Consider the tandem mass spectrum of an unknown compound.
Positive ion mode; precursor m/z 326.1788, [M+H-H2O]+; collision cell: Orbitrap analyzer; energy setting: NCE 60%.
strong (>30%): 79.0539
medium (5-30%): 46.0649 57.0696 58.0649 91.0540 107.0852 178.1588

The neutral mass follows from [M+H-H2O]+ as 326.1788 + 17.0033 = 343.1821 Da.
Mass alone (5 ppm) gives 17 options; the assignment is C17H29NO4S, error +1.0 ppm, RDBE 4.
Fragment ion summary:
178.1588 C12H20N+, loss of C5H8O3S
107.0852 C8H11+, loss of C9H17NO3S
91.0540 C7H7+, loss of C10H21NO3S
79.0539 C6H7+, loss of C11H21NO3S
58.0649 C3H8N+, loss of C14H20O3S
57.0696 C4H9+, loss of C13H19NO3S; butyl cation
Parts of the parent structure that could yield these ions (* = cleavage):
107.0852 *CC1(*)CC2CCC1C2
91.0540 *C1(*)CC2CCC1C2
79.0539 *CC1CCC(*)C1
57.0696 *CC(*)(C)C
Hence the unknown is C12(CC3CCC1C3)CN(C(=O)CS(=O)(=O)C(C)C)CC(C)(C)O2, corresponding to C17H29NO4S.
